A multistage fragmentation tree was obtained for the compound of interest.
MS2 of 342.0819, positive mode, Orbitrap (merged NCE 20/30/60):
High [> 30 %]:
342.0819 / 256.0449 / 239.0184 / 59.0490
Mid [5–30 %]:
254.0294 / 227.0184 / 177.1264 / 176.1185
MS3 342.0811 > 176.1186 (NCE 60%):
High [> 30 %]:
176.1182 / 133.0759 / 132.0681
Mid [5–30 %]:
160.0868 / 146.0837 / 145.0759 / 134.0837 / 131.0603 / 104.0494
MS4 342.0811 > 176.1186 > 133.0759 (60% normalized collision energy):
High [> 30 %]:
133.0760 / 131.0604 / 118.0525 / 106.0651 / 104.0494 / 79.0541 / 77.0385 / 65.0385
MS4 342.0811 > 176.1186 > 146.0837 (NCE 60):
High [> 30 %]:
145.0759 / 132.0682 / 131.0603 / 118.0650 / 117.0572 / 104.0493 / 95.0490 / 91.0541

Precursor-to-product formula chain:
C14H21BrN3O2+ -(C4H7BrO2)-> C10H14N3+ -(C2H5N)-> C8H9N2+
C14H21BrN3O2+ -(C4H7BrO2)-> C10H14N3+ -(CH4N)-> C9H10N2+
adduct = [M+H]+
formula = C14H20BrN3O2
smiles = COC(C)C(=O)N1CCc2c(Br)cnc(N(C)C)c2C1
